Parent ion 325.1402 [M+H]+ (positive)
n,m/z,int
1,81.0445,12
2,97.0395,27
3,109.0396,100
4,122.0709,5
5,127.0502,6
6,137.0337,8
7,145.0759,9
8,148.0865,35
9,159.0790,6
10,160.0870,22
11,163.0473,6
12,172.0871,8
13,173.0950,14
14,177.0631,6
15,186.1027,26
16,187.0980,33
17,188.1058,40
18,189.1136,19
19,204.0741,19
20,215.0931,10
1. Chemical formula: C16H16N6O2
2. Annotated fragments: 187.0980 C10H11N4+; 109.0396 C5H5N2O+; 97.0395 C4H5N2O+
3. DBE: 12
4. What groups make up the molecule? amide; pyridine; pyrazole
5. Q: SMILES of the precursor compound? C(C(=O)NCc1ccnc(-c2cnn(C)c2)c1)n1ncccc1=O
6. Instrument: Orbitrap ID-X
7. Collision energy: NCE 60%
